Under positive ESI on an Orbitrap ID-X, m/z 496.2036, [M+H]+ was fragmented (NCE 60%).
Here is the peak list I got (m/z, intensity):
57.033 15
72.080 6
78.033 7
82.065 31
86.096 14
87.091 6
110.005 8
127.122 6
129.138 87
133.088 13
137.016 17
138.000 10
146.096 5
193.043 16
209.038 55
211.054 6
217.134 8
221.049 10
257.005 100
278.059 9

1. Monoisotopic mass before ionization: 495.1974
2. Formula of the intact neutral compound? C22H33N5O4S2
3. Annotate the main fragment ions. 257.005 C9H9N2O3S2+; 193.043 C9H9N2OS+; 137.016 C6H5N2S+; 133.088 C9H11N+; 129.138 C7H17N2+; 86.096 C5H12N+; 82.065 C5H8N+; 57.033 C3H5O+
4. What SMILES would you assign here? CCCN1CCN(C(=O)C2CCN(S(=O)(=O)c3cc(-c4noc(CC)n4)sc3C)CC2)CC1
